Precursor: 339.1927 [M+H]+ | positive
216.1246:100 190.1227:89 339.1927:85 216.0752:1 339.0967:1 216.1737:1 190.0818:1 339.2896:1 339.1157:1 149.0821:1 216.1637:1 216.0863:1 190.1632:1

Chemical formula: C18H22N6O. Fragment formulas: 216.1246 C11H14N5+; 190.1227 C12H16NO+. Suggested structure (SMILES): COc1cccc(N2CCCC(Nc3ncnc4c3cnn4C)C2)c1. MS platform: Orbitrap ID-X. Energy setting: NCE 20%.
